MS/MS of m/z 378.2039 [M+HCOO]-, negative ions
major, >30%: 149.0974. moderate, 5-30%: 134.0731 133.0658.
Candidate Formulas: C18H27N3O3 (+1.4 ppm), C17H32ClNO3 (-4.1 ppm), C16H24FN7 (-6.1 ppm); 17 CHNOPSFCl formulas within 10 ppm
Formula: C18H27N3O3
Precursor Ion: C19H28N3O5-
Fragments: 149.0974 C10H13O-; 133.0658 C9H9O-
Smiles: CC1C(=O)NCCN1C(=O)NCCOc1cccc(C(C)(C)C)c1
Instrument: Bruker timsTOF Pro 2
Collision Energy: 60 eV
Ccs: 208.3
